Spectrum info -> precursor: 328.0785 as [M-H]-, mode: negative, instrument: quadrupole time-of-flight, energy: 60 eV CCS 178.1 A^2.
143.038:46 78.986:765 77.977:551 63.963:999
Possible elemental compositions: C15H20ClNO3S (+1.6 ppm), C12H19Cl2F2N3O (-4.7 ppm), C11H22Cl2N3O2P (+9.4 ppm); 70 CHNOPSFCl formulas within 10 ppm
Elemental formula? C15H20ClNO3S
Does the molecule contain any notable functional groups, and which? amide, sulfone, benzene ring, aryl chloride
Structure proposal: CC=CCS(=O)(=O)CC(=O)NC(CC)c1ccc(Cl)cc1
